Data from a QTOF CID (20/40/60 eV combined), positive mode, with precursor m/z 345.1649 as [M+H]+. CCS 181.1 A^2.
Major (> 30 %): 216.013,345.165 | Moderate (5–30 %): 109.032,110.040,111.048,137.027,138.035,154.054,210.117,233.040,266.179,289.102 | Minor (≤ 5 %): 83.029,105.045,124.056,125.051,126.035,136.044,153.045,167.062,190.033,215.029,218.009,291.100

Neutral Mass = 344.1570
Formula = C16H25FN2O3S
Smiles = O=S(C)(=O)Nc1cc(C(=O)N(CC(C)C)CC(C)C)ccc1F
